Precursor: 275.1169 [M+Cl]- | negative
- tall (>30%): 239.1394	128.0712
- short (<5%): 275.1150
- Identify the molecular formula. C12H20N2O3
- Connectivity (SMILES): O=C(O)C1CCCN(C(=O)NC2CCCC2)C1
- Which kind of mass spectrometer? Orbitrap ID-X
- Which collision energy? 15% (normalized)
